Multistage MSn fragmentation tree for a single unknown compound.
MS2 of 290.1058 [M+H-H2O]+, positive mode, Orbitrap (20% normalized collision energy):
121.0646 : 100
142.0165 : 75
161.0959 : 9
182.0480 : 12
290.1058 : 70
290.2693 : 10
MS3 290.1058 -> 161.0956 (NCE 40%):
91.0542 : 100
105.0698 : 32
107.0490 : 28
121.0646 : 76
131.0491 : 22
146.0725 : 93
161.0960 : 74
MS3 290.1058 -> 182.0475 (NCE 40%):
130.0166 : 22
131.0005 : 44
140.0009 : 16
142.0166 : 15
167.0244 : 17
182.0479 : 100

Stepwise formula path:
C15H17ClN3O+ -(C4H4ClN3)-> C11H13O+
C15H17ClN3O+ -(C7H8O)-> C8H9ClN3+
{"formula": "C15H18ClN3O2", "smiles": "C(c1ccc(OC)cc1)C(C)(O)CNc1ncc(Cl)cn1"}
